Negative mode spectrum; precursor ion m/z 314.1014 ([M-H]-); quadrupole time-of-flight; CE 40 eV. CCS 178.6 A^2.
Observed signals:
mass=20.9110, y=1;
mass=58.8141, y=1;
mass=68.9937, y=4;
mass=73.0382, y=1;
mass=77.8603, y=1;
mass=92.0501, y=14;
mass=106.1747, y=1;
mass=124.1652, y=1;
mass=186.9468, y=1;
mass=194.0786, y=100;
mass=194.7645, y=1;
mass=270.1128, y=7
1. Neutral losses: CO2 (carbon dioxide) to 270.1128
2. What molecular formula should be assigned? C15H16F3NO3
3. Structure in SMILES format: O=C(O)c1cccc(NC(=O)C2CCCC(C(F)(F)F)C2)c1
